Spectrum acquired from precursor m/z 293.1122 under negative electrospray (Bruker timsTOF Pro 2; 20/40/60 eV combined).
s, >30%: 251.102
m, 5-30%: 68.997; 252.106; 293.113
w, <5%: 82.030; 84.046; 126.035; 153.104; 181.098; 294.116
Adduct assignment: [M-H]-. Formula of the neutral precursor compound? C12H17F3N2O3. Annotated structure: CC(=O)N1CC(O)CC1C(=O)NC(C1CC1)C(F)(F)F.
